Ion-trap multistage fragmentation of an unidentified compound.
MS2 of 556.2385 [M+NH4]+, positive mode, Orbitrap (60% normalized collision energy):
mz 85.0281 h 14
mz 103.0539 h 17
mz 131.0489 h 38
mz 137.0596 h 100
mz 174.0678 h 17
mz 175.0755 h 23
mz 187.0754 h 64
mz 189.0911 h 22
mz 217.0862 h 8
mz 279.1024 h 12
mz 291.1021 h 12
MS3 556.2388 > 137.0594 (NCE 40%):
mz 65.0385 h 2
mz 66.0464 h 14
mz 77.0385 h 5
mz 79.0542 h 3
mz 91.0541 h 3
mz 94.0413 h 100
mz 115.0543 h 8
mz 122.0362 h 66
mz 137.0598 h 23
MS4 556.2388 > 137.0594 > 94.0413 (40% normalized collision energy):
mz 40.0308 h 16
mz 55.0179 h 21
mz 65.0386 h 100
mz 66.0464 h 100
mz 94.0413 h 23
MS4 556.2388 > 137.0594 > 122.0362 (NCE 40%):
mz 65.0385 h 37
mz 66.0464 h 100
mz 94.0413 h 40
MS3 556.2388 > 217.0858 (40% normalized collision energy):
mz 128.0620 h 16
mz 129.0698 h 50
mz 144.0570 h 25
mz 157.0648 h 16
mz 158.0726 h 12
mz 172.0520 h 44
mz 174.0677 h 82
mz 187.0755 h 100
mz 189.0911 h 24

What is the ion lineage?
C26H38NO12+ -(C18H29NO10)-> C8H9O2+ -(C2H3O)-> C6H6O+
C26H38NO12+ -(C18H29NO10)-> C8H9O2+ -(CH3)-> C7H6O2+
C26H38NO12+ -(C13H25NO9)-> C13H13O3+
Formula:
C26H34O12
Which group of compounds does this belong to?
Lignan glycosides
Molecule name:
Olivil 4'-O-beta-D-glucopyranoside
Elucidated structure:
COc1cc(CC2(O)COC(c3ccc(OC4OC(CO)C(O)C(O)C4O)c(OC)c3)C2CO)ccc1O
